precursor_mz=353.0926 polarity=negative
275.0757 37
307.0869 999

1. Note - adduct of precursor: [M+HCOO]-
2. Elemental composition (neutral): C13H16N4O3S
3. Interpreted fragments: 307.0869 C13H15N4O3S-
4. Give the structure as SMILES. CCn1ncc(C(=O)Nc2ccc(S(N)(=O)=O)cc2)c1C
5. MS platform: Orbitrap ID-X
6. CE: NCE 20%
